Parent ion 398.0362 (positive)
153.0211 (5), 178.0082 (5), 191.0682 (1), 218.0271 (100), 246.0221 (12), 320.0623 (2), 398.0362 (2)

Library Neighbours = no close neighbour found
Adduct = [M+H]+
Candidate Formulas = C19H12ClN3O3S (+0.3 ppm), C12H17ClF4NO3PS (-0.5 ppm), C10H13F5N3O4PS (+1.2 ppm), C15H11ClF2N5O2P (-4.5 ppm), C20H13ClNO4P (+4.7 ppm); 107 CHNOPSFCl formulas within 5 ppm
Formula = C19H12ClN3O3S
Rdbe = 15
Groups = benzene ring; thiazole; aryl chloride
Smiles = Clc1ccccc1-c1noc(Cc2nc(-c3ccc4c(c3)OCO4)cs2)n1
Instrument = Orbitrap ID-X
Collision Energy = NCE 30
